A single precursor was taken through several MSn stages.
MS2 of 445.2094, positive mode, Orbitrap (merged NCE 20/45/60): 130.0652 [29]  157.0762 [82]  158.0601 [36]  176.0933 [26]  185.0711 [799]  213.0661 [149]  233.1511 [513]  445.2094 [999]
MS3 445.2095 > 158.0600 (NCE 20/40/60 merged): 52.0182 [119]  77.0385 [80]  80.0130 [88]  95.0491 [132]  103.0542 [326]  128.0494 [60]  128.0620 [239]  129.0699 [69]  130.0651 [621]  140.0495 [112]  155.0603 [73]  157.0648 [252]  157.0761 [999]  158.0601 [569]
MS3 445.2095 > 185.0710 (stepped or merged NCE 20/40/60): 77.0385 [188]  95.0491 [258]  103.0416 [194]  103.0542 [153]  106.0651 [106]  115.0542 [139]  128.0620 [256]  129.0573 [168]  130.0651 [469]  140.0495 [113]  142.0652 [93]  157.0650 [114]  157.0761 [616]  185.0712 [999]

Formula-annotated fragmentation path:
C23H25N8O2+ -(C12H16N6O)-> C11H9N2O+
What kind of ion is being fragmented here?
[M+H]+
Identify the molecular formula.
C23H24N8O2
Output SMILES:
Cc1nnc2ccc(N3CCCN(C(=O)Cn4nc(-c5ccccc5)ccc4=O)CC3)nn12
